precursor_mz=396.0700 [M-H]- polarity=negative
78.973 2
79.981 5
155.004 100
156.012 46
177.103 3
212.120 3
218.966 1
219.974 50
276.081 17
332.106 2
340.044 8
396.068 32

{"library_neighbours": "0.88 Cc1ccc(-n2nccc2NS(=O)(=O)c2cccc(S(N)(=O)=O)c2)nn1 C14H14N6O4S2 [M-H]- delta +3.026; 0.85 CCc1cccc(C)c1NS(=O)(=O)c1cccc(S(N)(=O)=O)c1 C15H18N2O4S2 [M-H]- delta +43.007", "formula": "C16H19N3O5S2", "smiles": "CCC(=O)Nc1cccc(NS(=O)(=O)c2cccc(S(N)(=O)=O)c2)c1C", "instrument": "Bruker timsTOF Pro 2", "collision_energy": "40 eV", "ccs": "186.4"}
